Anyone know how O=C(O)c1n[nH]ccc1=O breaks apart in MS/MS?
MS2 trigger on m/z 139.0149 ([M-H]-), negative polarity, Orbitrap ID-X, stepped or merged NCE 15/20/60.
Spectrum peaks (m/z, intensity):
Big peaks: 95.025 | Mid-size peaks: 40.019,50.003,68.014,139.014 | Small peaks: 65.998
